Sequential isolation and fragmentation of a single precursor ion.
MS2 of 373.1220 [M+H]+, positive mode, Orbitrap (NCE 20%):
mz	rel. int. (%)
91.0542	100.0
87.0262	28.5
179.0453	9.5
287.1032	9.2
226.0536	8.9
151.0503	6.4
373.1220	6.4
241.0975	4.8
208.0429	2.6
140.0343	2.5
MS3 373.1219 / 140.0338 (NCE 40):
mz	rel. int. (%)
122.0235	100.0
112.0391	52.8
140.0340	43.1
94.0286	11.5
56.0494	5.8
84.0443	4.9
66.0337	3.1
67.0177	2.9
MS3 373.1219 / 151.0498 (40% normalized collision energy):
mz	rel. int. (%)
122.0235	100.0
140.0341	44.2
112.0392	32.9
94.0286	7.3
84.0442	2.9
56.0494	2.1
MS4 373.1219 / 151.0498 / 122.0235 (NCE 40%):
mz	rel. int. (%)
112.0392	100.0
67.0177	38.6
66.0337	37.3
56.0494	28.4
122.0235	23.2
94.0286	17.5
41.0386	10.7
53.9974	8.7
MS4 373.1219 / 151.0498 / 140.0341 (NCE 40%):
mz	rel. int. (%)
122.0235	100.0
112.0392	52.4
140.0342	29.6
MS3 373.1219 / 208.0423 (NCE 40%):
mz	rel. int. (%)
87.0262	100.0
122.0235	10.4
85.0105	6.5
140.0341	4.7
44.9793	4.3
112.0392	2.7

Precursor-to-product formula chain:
C19H21N2O4S+, minus C12H14O2S gives C7H7N2O2+, minus CH3N gives C6H4NO2+
C19H21N2O4S+, minus C9H11NO2 gives C10H10NO2S+
1. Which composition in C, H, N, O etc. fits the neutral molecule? C19H20N2O4S
2. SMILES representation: O=C(CNC(=O)c1cccnc1OC1CCSC1)OCc1ccccc1
